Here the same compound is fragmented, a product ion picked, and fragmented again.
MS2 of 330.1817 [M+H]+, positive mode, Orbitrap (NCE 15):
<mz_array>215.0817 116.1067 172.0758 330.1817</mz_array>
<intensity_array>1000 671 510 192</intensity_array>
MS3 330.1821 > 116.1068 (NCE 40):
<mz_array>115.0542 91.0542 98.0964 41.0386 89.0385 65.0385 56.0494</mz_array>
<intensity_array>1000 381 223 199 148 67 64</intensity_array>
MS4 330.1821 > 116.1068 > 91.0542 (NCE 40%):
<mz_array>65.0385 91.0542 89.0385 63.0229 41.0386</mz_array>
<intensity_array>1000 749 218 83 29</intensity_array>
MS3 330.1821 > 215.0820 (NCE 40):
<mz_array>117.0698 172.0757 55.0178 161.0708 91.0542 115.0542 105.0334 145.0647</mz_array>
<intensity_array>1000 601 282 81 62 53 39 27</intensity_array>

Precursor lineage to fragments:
C18H24N3O3+ -(C12H10N2O2)-> C6H14NO+
C18H24N3O3+ -(C6H13NO)-> C12H11N2O2+
FORMULA: C18H23N3O3
SMILES: CC1CN(C(=O)NC(C)c2ncc(-c3ccccc3)o2)CC(C)O1
